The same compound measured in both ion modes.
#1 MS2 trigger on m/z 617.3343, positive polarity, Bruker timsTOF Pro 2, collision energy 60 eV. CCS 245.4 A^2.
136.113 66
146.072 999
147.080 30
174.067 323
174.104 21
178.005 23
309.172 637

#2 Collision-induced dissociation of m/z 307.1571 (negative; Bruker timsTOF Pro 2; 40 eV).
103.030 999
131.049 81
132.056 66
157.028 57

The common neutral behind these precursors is 308.1635 from 617.3343 as [2M+H]+, 308.1644 from 307.1571 as [M-H]-.
What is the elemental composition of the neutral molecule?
C18H20N4O
Which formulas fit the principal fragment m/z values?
from the [M-H]- precursor, 157.028 C8H3N3O-; 132.056 C7H6N3-; 131.049 C9H7O-; 103.030 C6H3N2-
Please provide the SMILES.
Cc1cc(C)c(NC(=O)CN(C)c2ccc(C#N)nc2)c(C)c1
Name:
2-[(6-cyanopyridin-3-yl)(methyl)amino]-N-(2,4,6-trimethylphenyl)acetamide
